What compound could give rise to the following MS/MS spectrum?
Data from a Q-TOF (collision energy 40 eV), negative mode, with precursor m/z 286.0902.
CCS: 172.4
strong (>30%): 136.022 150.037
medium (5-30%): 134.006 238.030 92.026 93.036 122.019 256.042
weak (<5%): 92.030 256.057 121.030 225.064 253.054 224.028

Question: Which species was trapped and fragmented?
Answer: [M-H]-
Question: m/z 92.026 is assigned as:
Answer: C6H4O-
Question: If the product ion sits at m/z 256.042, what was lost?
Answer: C2H6
Question: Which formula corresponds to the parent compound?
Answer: C16H17NO2S
Question: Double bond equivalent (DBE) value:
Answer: 9
Question: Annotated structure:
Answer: CSc1ccc(CN(C)C(=O)c2ccccc2O)cc1
Question: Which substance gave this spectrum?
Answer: 2-hydroxy-N-methyl-N-{[4-(methylsulfanyl)phenyl]methyl}benzamide
